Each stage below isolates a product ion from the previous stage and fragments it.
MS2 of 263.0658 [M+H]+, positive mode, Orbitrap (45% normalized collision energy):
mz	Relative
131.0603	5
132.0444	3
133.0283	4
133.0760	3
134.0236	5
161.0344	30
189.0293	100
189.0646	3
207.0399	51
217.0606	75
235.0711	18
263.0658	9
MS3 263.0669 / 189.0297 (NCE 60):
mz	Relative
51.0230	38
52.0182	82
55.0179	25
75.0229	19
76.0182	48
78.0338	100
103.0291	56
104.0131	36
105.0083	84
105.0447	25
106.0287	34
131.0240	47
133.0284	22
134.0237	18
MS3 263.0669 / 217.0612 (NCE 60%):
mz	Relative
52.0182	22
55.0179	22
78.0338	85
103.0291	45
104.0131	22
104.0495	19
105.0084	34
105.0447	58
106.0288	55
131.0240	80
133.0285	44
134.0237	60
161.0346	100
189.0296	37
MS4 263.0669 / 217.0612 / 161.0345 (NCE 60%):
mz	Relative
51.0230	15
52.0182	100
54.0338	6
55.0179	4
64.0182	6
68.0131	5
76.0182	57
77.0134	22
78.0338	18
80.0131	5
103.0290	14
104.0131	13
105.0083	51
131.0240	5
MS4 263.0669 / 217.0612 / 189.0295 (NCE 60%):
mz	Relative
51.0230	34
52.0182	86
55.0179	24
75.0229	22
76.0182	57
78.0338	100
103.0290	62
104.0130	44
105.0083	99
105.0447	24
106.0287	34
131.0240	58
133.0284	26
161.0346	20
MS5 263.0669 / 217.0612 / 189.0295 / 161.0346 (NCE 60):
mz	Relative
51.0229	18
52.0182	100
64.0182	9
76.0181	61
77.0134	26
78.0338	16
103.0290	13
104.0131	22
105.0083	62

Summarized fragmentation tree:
C12H11N2O5+, minus C3H6O2 gives C9H5N2O3+
C12H11N2O5+, minus CH2O2 gives C11H9N2O3+, minus C3H4O gives C8H5N2O2+
C12H11N2O5+, minus CH2O2 gives C11H9N2O3+, minus C2H4 gives C9H5N2O3+, minus CO gives C8H5N2O2+
FORMULA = C12H10N2O5
CLASS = Organoheterocyclic compounds > Diazanaphthalenes > Benzodiazines
SMILES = CCn1nc(C(=O)O)c(=O)c2cc3c(cc21)OCO3
NAME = cinoxacin
